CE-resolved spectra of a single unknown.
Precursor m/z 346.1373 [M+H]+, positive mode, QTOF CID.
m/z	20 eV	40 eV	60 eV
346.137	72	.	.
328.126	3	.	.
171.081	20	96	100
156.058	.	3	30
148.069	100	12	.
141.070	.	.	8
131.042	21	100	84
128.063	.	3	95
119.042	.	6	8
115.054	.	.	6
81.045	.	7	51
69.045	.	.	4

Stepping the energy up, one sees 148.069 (C5H8F2N3+) lose its lead to 171.081 (C12H11O+).
MS2 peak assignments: 171.081 C12H11O+; 148.069 C5H8F2N3+; 131.042 C5H5F2N2+; 81.045 C4H5N2+. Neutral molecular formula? C18H17F2N3O2. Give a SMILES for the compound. COc1ccc2cccc(CC(=O)NCc3nccn3C(F)F)c2c1.
